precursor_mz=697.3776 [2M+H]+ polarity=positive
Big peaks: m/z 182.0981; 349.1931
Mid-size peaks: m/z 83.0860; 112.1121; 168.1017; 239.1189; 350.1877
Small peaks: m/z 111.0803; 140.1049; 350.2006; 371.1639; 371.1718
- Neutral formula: C19H25FN2O3
- Give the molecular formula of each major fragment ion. 239.1189 C12H16FN2O2+, 182.0981 C10H13FNO+, 168.1017 C9H14NO2+, 112.1121 C7H14N+, 83.0860 C6H11+
- Compound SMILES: O=C(NCC(=O)N1CCOC(c2cccc(F)c2)C1)C1CCCCC1
- Instrument: Bruker timsTOF Pro 2
- Energy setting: stepped 20/40/60 eV
- CCS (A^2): 267.6
